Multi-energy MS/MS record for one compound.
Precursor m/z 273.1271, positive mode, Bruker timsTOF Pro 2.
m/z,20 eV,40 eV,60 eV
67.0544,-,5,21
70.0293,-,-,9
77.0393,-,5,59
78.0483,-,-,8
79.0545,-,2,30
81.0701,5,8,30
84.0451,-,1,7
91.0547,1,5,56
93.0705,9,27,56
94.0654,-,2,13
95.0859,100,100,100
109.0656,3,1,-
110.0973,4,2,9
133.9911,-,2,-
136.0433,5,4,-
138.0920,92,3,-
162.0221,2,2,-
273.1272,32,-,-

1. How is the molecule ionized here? [M+H]+
2. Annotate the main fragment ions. 138.0920 C8H12NO+; 95.0859 C7H11+; 94.0654 C6H8N+; 93.0705 C7H9+; 91.0547 C7H7+; 81.0701 C6H9+; 79.0545 C6H7+; 77.0393 C6H5+
3. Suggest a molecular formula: C12H20N2O3S
4. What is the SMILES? O=C(N1CCS(=O)(=O)CC1)N1CC2(CCCC2)C1
5. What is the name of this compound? 4-{2-azaspiro[3.4]octane-2-carbonyl}-1lambda6-thiomorpholine-1,1-dione
